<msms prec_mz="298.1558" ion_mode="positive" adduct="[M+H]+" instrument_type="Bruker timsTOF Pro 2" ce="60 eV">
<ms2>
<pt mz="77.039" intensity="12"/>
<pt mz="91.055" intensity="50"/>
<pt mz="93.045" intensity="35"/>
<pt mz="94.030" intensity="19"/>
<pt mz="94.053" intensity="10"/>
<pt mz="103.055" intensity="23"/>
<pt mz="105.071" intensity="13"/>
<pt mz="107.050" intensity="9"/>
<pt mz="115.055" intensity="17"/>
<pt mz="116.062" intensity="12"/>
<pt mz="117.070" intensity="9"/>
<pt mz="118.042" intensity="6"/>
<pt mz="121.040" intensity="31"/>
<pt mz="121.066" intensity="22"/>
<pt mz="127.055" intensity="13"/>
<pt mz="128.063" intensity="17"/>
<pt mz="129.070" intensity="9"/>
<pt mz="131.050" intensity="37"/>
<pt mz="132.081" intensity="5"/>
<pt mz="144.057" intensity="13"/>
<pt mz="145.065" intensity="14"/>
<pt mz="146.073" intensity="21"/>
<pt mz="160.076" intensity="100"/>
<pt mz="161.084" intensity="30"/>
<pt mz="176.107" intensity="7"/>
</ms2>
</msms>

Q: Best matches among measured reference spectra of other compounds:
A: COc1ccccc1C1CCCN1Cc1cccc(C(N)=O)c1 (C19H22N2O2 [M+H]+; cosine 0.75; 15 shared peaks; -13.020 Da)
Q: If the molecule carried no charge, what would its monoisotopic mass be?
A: 297.1477
Q: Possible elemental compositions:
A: C10H19N9S (+0.4 ppm), C17H19N3O2 (+2.7 ppm), C15H24NO3P (-2.9 ppm), C9H24ClN7S (-5.8 ppm), C14H23N3O2S (-8.7 ppm); 21 CHNOPSFCl formulas within 10 ppm
Q: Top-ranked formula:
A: C17H19N3O2
Q: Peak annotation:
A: 160.076 C10H10NO+, 131.050 C9H7O+, 121.040 C6H5N2O+, 93.045 C5H5N2+, 91.055 C7H7+
Q: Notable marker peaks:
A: 91.055 = benzyl/tropylium
Q: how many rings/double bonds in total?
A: 10
Q: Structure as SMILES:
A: c1(OC)ccccc1C1CCCN1C(=O)c1cncnc1C
Q: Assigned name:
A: 5-[2-(2-methoxyphenyl)pyrrolidine-1-carbonyl]-4-methylpyrimidine
